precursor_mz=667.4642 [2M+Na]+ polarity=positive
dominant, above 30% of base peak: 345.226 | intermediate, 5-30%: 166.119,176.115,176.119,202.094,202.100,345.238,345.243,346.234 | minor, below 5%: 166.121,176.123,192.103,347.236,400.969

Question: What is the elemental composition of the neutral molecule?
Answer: C17H30N4O2
Question: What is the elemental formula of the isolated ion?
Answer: C34H60N8NaO4+
Question: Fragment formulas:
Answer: 345.226 C17H30N4NaO2+
Question: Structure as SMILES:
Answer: C1(O)(CNC(=O)NCc2nccn2CC(C)C)CCCCCC1
Question: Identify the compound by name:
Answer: 1-[(1-hydroxycycloheptyl)methyl]-3-{[1-(2-methylpropyl)-1H-imidazol-2-yl]methyl}urea
Question: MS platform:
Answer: Bruker timsTOF Pro 2
Question: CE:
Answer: 60 eV
Question: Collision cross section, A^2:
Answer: 269.0
